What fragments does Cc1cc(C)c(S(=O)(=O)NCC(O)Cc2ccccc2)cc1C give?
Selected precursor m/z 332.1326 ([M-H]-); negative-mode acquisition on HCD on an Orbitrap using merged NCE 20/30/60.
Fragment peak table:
- major (30-100%): 63.9619	183.0477	240.0692	314.1212	332.1319
- moderate (5-30%): 64.9697	91.0547	119.0860	198.0585	222.0585
